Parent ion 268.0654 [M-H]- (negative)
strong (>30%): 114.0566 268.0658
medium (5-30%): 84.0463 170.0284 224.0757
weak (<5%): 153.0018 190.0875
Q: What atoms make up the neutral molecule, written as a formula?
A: C12H15NO4S
Q: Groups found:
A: carboxylic acid, amide, thiophene
Q: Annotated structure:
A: C(=O)(O)CC(NC(=O)C1CCOC1)c1cccs1
Q: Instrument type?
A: Bruker timsTOF Pro 2
Q: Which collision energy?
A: 20 eV
Q: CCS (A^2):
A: 162.7
